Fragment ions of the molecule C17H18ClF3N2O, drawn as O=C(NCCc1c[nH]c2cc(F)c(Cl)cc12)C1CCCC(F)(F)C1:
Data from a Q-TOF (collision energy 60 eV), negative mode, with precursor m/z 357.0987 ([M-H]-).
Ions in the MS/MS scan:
**Strong** 120.0460 [C7H6NO-], 168.0009
**Medium** 122.0602, 126.0340, 146.0411, 182.0158, 126.0373 [C6H5FNO-], 122.0677, 126.0318, 211.0444, 107.0344 [C4H5F2O-]
**Weak** 194.0185, 181.0084, 182.0208, 148.0564, 142.0657
